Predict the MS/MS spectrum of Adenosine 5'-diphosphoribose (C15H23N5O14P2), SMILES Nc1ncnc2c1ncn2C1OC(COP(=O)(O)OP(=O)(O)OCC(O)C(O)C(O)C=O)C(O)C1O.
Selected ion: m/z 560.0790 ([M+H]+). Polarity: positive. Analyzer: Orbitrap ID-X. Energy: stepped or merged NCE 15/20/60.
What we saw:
#Ion m/z	rel. int. (%)
97.0282	9.2
136.0616	100.0
232.0829	2.3
348.0705	15.8
